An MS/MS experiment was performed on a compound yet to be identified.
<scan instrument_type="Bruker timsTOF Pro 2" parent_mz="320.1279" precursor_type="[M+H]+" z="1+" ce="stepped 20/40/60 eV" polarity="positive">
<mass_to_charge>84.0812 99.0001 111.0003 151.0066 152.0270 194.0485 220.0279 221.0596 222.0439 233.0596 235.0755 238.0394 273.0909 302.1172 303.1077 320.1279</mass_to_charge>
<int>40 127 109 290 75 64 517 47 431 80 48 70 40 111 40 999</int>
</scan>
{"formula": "C15H18ClN5O", "groups": "amide; primary amine; benzene ring; pyrrolidine; aryl chloride", "smiles": "Cc1nc(C(=O)N2CCC(CN)C2)nn1-c1ccccc1Cl"}
